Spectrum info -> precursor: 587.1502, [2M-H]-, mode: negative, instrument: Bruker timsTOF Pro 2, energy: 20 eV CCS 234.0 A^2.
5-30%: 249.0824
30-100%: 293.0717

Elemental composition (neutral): C12H14N4O3S
Fragment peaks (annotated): 293.0717 C12H13N4O3S-; 249.0824 C11H13N4OS-
Q: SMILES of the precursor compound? CCCn1cc(C(=O)NCc2nc(C(=O)O)cs2)cn1
Can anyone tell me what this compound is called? 2-{[(1-propyl-1H-pyrazol-4-yl)formamido]methyl}-1,3-thiazole-4-carboxylic acid
